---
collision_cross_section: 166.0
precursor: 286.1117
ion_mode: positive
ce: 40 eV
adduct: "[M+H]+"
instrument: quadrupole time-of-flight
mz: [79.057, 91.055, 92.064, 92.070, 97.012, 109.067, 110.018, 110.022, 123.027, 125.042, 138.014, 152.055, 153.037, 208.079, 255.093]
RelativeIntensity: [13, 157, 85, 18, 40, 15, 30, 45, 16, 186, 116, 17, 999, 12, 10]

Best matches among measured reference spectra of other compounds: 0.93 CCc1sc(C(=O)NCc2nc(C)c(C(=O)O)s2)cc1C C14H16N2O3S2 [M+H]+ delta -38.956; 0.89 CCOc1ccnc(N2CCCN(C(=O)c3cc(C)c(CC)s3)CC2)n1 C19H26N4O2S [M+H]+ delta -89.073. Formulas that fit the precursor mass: C13H19NO4S (+3.3 ppm), C11H16FN5OS (-5.4 ppm), C11H22ClFNO2P (-5.8 ppm); 25 CHNOPSFCl formulas within 10 ppm. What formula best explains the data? C13H19NO4S. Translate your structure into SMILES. COCCC(NC(=O)c1ccc(C(C)C)s1)C(=O)O.
